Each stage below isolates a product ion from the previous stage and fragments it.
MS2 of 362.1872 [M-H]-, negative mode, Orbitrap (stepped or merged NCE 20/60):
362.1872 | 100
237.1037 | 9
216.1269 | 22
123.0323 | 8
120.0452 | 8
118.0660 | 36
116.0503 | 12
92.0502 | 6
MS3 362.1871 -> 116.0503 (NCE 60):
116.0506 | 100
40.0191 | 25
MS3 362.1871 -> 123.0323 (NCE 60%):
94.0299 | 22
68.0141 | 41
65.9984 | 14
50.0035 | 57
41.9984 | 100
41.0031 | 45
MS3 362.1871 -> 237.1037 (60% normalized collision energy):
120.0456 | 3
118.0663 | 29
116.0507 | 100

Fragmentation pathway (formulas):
C22H24N3O2- -(C14H18N2O2)-> C8H6N-
C22H24N3O2- -(C7H11NO)-> C15H13N2O-
Q: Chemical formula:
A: C22H25N3O2
Q: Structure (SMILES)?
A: c1(NC(=O)CCC2CCNC2)ccc(C(=O)N2CCc3ccccc32)cc1
